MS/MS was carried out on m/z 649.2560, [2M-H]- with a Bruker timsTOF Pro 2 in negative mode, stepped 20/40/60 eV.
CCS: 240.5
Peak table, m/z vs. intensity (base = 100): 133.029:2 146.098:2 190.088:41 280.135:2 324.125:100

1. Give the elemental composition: C19H19NO4
2. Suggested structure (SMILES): O=C(O)CC1CCN(C(=O)Cc2ccc(O)cc2)c2ccccc21
